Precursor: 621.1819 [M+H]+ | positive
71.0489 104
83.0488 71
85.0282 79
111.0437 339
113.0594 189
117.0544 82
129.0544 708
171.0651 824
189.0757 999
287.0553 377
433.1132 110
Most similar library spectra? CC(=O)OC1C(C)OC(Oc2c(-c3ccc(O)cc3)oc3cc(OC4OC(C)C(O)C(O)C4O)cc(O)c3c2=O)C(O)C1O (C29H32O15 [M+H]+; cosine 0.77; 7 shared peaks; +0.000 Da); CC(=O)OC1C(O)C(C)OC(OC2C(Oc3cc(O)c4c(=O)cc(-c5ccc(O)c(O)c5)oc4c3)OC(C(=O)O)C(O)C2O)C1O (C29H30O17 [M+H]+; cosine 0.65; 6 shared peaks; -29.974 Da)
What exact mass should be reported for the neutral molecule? 620.1741
Formulas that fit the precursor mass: C29H32O15 (+0.8 ppm), C25H27F6N6O4P (+1.7 ppm), C20H37ClF4N4O7S2 (+2.9 ppm); 501 CHNOPSFCl formulas within 5 ppm
What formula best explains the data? C29H32O15
Which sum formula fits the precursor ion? C29H33O15+
Give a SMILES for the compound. CC(=O)OC1C(O)C(C)OC(Oc2c(-c3ccc(O)cc3)oc3cc(OC4OC(C)C(O)C(O)C4O)cc(O)c3c2=O)C1O
Found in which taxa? Psacalium megaphyllum
Which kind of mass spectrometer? Orbitrap ID-X
Collision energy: NCE 20%
